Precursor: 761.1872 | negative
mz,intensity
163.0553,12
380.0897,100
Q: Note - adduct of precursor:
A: [2M-H]-
Q: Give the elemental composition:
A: C14H18F3N3O4S
Q: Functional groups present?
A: sulfonamide; urea; benzene ring; pyrrolidine; trifluoromethyl
Q: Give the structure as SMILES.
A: CNS(=O)(=O)C1CCN(C(=O)NCc2ccc(OC(F)(F)F)cc2)C1
Q: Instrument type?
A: Bruker timsTOF Pro 2
Q: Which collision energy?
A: 20 eV
Q: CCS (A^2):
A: 248.7
